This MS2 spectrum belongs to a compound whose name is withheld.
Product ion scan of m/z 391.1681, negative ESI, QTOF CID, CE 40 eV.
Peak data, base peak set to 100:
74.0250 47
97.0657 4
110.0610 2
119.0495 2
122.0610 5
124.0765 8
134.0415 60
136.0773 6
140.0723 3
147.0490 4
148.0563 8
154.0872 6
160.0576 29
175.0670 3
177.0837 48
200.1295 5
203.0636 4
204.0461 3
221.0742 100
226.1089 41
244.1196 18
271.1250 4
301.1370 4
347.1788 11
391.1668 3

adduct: [M-H]-
formula: C20H25FN2O5
smiles: CCOC1COCCC1CC(=O)NC(Cc1c[nH]c2cc(F)ccc12)C(=O)O
name: 2-[2-(3-ethoxyoxan-4-yl)acetamido]-3-(6-fluoro-1H-indol-3-yl)propanoic acid
